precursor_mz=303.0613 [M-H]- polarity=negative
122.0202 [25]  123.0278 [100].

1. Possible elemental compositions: C15H13FN2O2S (+1.3 ppm), C10H16F4N2S2 (-1.7 ppm), C14H15ClF2O3 (+2.6 ppm), C11H19ClF2O3S (-8.5 ppm); 64 CHNOPSFCl formulas within 10 ppm
2. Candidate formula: C15H13FN2O2S
3. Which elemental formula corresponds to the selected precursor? C15H12FN2O2S-
4. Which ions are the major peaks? 123.0278 C7H7S-
5. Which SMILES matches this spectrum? NC(=O)c1cc(NC(=O)c2sccc2C2CC2)ccc1F
6. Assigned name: N-(3-carbamoyl-4-fluorophenyl)-3-cyclopropylthiophene-2-carboxamide
7. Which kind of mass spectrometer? Bruker timsTOF Pro 2
8. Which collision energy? 40 eV
9. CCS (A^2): 172.1
